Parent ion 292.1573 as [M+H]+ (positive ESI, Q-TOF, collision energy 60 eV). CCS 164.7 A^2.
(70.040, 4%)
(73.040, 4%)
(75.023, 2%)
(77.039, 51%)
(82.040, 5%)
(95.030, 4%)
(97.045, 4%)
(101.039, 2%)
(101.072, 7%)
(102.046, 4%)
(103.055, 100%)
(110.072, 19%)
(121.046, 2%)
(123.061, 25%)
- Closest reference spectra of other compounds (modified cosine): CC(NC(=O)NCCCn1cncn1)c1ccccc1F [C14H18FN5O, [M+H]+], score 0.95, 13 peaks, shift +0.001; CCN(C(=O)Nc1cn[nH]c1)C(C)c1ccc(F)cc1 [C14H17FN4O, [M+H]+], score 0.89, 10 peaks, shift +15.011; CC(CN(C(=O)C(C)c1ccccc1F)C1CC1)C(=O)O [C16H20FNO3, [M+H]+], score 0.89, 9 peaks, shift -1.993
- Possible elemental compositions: C6H20ClF2N9 (+0.7 ppm), C14H18FN5O (+1.7 ppm), C8H20F3N5O3 (-6.2 ppm); 16 CHNOPSFCl formulas within 10 ppm
- Molecular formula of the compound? C14H18FN5O
- Which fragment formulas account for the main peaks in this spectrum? 123.061 C8H8F+, 103.055 C8H7+, 77.039 C6H5+
- Annotation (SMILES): CC(NC(=O)NCCCn1cncn1)c1ccc(F)cc1
